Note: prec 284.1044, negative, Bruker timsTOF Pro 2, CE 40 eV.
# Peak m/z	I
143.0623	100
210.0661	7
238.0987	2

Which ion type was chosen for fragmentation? [M-H]-. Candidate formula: C15H15N3O3. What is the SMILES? O=C(O)C1CCCN1C(=O)c1ccc(-n2ccnc2)cc1.
